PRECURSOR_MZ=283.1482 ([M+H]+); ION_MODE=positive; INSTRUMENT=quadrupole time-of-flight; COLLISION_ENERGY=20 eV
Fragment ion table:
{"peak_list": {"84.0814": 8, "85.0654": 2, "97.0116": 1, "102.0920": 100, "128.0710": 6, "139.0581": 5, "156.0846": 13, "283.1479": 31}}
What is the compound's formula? C14H22N2O2S. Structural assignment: CC(CNC(=O)N1CCCC1CO)Cc1cccs1.
